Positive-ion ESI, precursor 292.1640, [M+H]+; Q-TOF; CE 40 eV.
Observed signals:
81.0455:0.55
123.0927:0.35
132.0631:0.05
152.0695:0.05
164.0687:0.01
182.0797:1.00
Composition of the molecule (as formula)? C13H20F3N3O
What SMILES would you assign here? CC(C)n1ccnc1CN1CCC(O)(C(F)(F)F)CC1
Annotated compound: 1-{[1-(propan-2-yl)-1H-imidazol-2-yl]methyl}-4-(trifluoromethyl)piperidin-4-ol
